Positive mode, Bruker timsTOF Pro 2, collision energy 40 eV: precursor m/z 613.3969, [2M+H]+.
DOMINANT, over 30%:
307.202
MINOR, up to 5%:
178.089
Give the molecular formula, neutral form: C17H26N2O3. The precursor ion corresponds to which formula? C34H53N4O6+. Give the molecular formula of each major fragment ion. 307.202 C17H27N2O3+. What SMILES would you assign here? COCC1CCN(C(=O)c2cc(O)nc(CC(C)C)c2)CC1.
